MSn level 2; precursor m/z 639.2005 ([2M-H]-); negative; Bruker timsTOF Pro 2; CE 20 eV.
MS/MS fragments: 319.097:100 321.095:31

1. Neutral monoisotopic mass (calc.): 320.1040
2. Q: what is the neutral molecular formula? C15H17ClN4O2
3. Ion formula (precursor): C30H33Cl2N8O4-
